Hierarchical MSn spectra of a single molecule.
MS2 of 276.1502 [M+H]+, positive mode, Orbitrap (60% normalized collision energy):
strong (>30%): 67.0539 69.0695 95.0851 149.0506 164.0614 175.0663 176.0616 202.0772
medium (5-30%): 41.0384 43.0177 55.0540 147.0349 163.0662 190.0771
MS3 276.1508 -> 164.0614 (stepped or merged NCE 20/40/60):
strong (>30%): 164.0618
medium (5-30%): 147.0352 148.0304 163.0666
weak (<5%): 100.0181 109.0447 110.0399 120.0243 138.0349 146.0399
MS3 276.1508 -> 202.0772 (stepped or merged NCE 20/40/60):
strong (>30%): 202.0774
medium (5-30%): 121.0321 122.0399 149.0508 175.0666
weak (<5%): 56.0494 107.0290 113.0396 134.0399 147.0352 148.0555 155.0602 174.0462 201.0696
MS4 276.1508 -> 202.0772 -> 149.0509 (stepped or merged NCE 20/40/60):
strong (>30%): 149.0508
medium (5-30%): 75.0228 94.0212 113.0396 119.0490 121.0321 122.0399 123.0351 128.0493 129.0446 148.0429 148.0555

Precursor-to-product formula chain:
C15H19FN3O+ -(C7H12O)-> C8H7FN3+
C15H19FN3O+ -(C4H10O)-> C11H9FN3+ -(C3H3N)-> C8H6FN2+
- Top-ranked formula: C15H18FN3O
- Give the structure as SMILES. CC1(C)CCC(CNc2ncnc3ccc(F)cc23)O1
- What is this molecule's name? N-[(5,5-dimethyloxolan-2-yl)methyl]-6-fluoroquinazolin-4-amine
